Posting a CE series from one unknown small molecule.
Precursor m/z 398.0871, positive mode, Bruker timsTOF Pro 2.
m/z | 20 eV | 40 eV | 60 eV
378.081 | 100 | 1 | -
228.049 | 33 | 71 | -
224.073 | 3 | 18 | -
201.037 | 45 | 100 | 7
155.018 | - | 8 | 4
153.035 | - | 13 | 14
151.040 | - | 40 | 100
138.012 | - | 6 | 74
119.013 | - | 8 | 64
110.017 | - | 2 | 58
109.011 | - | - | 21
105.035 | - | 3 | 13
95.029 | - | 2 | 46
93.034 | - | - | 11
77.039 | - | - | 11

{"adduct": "[M+H]+", "fragments": "378.081 C18H17FNO5S+, 153.035 C8H6FO2+, 119.013 C7H3O2+, 109.011 C6H5S+", "formula": "C18H17F2NO5S", "smiles": "COc1cccc(C(=O)N2CCS(=O)(=O)c3ccccc3C2)c1OC(F)F", "name": "4-[2-(difluoromethoxy)-3-methoxybenzoyl]-2,3,4,5-tetrahydro-1lambda6,4-benzothiazepine-1,1-dione"}
